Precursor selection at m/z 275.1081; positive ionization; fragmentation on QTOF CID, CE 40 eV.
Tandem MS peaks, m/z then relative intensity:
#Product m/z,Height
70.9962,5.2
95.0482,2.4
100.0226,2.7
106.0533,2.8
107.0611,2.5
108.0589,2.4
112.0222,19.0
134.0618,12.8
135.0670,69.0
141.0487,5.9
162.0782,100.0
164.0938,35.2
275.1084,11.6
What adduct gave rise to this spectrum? [M+H]+
What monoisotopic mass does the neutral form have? 274.1001
How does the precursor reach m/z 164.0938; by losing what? C5H5NS
Predicted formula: C12H14N6S
Translate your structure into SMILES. n1c(N(C)Cc2csc(C)n2)ccc2nc(C)nn12
Identify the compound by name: N,2-dimethyl-N-[(2-methyl-1,3-thiazol-4-yl)methyl]-[1,2,4]triazolo[1,5-b]pyridazin-6-amine
